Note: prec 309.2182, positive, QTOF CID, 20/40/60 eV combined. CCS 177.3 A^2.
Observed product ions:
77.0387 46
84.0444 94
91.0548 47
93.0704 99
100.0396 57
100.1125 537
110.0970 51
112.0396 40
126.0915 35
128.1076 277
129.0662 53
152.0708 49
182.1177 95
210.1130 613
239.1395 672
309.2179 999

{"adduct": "[M+H]+", "formula": "C17H28N2O3", "name": "4-{3-hydroxy-8-azabicyclo[3.2.1]octane-8-carbonyl}-1-(pentan-3-yl)pyrrolidin-2-one", "smiles": "C1(O)CC2CCC(C1)N2C(=O)C1CC(=O)N(C(CC)CC)C1"}
